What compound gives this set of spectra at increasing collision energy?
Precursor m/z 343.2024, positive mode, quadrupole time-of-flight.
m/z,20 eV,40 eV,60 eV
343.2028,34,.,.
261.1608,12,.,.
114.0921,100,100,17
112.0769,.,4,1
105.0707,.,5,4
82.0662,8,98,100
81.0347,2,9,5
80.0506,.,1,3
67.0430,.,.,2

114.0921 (C6H12NO+) is most intense at low collision energy but is overtaken by 82.0662 (C5H8N+) at high collision energy.
adduct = [M+H]+
fragments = 261.1608 C15H21N2O2+; 114.0921 C6H12NO+; 82.0662 C5H8N+
formula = C20H26N2O3
smiles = COC1CC(C(=O)N(Cc2cccc(C)c2)Cc2ccco2)N(C)C1
